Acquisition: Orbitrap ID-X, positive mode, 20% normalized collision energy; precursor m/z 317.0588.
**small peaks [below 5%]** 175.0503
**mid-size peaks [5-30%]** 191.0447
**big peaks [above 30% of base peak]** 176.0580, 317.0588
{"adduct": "[M+H]+", "formula": "C15H12N2O4S", "smiles": "O=C1NN=C(CS(=O)(=O)c2ccccc2)Oc2ccccc21", "name": "2-[(phenylsulfonyl)methyl]-1,3,4-benzoxadiazepin-5-ol"}
